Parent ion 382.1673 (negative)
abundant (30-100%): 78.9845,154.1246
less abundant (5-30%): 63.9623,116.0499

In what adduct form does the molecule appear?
[M+HCOO]-
Which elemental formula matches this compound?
C18H27NO3S
Which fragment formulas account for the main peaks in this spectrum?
154.1246 C9H16NO-; 116.0499 C8H6N-; 78.9845 CH3O2S-; 63.9623 O2S-
Q: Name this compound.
(1s,4r)-4-ethyl-N-{[2-(methanesulfonylmethyl)phenyl]methyl}cyclohexane-1-carboxamide
SMILES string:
CCC1CCC(C(=O)NCc2ccccc2CS(C)(=O)=O)CC1
Instrument:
Bruker timsTOF Pro 2
CE:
60 eV
Collision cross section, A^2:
206.2
